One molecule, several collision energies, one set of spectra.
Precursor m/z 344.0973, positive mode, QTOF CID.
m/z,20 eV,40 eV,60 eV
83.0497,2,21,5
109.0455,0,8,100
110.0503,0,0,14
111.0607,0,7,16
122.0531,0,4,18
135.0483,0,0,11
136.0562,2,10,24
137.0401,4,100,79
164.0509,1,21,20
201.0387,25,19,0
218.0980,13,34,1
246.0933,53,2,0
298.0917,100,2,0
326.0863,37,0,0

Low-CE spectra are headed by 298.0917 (C14H17FNO3S+); high-CE spectra are headed by 109.0455 (C7H6F+).
1. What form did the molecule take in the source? [M+H]+
2. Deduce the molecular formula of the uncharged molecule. C15H18FNO5S
3. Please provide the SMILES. CS(=O)(=O)Cc1ccc(F)cc1CNC(=O)C1(C(=O)O)CCC1
